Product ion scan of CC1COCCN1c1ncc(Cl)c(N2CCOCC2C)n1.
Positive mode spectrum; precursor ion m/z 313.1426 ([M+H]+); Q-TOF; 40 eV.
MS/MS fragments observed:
170.049 (271, C7H9ClN3+), 197.059 (999), 213.056 (180), 255.101 (616, C11H16ClN4O+), 313.144 (396, C14H22ClN4O2+)
